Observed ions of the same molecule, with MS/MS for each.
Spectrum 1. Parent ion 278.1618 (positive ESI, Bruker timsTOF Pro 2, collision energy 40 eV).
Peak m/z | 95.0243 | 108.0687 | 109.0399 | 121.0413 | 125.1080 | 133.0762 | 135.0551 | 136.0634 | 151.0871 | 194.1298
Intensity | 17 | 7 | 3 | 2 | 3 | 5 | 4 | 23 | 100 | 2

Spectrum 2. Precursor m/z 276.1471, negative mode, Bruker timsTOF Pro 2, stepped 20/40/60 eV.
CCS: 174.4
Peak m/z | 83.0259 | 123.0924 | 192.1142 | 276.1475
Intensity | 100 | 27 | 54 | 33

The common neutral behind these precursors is 277.1545 from 278.1618 as [M+H]+, 277.1544 from 276.1471 as [M-H]-.
Predicted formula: C13H19N5O2. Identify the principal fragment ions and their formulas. from the [M-H]- precursor, 192.1142 C10H14N3O-; 123.0924 C7H11N2-; 83.0259 C3H3N2O-. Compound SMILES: Cc1nc(C(C)NC(=O)c2c[nH]nc2C(C)(C)C)no1.
